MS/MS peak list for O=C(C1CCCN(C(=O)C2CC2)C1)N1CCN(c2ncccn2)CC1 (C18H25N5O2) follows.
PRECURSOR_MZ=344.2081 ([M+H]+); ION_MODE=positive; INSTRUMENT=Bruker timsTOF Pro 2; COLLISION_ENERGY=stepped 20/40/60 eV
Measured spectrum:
# MZ | abundance | ion
69.034 | 5 | C4H5O+
84.081 | 57 | C5H10N+
110.061 | 3 | C6H8NO+
112.077 | 38 | C6H10NO+
122.072 | 16 | C6H8N3+
148.088 | 3 | C8H10N3+
152.108 | 21 | C9H14NO+
165.114 | 20 | C8H13N4+
177.114 | 2 | C9H13N4+
180.103 | 36 | C10H14NO2+
276.182 | 18 | C14H22N5O+
344.209 | 100 | C18H26N5O2+
